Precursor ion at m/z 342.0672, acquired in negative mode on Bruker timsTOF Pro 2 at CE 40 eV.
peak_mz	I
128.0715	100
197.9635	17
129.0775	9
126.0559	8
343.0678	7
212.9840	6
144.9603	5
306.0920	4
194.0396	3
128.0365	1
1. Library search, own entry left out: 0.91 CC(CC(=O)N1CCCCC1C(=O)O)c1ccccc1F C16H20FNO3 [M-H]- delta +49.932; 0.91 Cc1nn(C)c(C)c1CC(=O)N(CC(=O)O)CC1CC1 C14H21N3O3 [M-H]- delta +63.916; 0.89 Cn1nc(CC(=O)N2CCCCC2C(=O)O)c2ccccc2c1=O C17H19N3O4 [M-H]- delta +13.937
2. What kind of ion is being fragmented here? [M-H]-
3. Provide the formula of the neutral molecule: C16H19Cl2NO3
4. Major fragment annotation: 197.9635 C9H4Cl2O-; 128.0715 C6H10NO2-; 126.0559 C6H8NO2-
5. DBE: 7
6. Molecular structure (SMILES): CC(Cc1ccc(Cl)cc1Cl)C(=O)N1CCC(C(=O)O)CC1
